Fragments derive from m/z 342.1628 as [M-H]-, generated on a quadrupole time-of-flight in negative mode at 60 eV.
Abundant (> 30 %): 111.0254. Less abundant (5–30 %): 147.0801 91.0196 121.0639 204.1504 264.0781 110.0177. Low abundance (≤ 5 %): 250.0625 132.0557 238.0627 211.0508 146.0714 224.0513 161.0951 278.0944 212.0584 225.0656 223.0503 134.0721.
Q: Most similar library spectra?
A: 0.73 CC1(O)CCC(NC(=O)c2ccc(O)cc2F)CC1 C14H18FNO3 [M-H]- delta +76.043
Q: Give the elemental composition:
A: C19H22FN3O2
Q: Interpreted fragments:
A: 264.0781 C15H10N3O2-; 204.1504 C12H18N3-; 111.0254 C6H4FO-
Q: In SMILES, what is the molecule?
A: Cc1cc(NC(=O)c2ccc(O)cc2F)cnc1N1CCCCC1C
Q: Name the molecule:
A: 2-fluoro-4-hydroxy-N-[5-methyl-6-(2-methylpiperidin-1-yl)pyridin-3-yl]benzamide
